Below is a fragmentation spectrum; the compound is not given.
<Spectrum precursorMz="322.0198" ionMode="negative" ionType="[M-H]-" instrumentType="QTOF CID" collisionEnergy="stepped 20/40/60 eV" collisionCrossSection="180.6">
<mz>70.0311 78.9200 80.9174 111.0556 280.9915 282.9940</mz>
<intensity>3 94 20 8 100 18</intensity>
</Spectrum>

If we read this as [M-H]-, the neutral should be 322.0198 + 1.0073 = 323.0271 Da.
The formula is C13H14BrN3O2 (+0.4 ppm, RDBE 8).
Identify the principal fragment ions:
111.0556 C5H7N2O-, loss of C8H6BrNO
78.9200 Br-, loss of C13H13N3O2; bromide
Rough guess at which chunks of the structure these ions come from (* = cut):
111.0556 *Nc1c(C)noc1C
This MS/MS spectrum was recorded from c1cc(Br)ccc1CNC(=O)Nc1c(C)noc1C, which has the formula C13H14BrN3O2.
Remember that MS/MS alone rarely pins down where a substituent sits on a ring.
